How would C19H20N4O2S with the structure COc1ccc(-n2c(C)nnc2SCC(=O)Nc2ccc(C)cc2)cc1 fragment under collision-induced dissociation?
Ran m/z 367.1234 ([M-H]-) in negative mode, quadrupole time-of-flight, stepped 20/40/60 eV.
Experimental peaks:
113.005|13.4 131.063|4.2 132.032|10.1 147.057|2.3 173.059|13.5 178.033|2.4 188.082|9.3 220.056|100.0 293.142|16.1 367.124|29.6
CCS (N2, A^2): 185.4
